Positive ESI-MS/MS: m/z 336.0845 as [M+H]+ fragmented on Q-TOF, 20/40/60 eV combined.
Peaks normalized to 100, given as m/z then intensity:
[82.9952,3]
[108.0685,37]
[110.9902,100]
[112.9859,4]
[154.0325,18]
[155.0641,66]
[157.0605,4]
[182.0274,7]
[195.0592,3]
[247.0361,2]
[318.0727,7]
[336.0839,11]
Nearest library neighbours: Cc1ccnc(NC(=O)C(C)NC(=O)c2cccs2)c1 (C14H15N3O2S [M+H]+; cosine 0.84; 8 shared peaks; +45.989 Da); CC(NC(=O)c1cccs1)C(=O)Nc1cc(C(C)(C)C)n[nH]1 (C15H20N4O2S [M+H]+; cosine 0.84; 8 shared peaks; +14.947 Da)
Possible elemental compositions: C9H14ClF4N5O2 (0.0 ppm), C7H10F5N7O3 (+2.1 ppm), C15H17N3O2S2 (+3.0 ppm); 88 CHNOPSFCl formulas within 10 ppm
Which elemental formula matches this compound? C15H17N3O2S2
MS2 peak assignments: 155.0641 C7H11N2S+; 110.9902 C5H3OS+; 108.0685 C6H8N2+
If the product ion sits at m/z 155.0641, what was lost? C8H7NO2S
Functional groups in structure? amide, thioether, pyridine, thiophene
Proposed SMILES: CSCc1ccnc(NC(=O)C(C)NC(=O)c2cccs2)c1
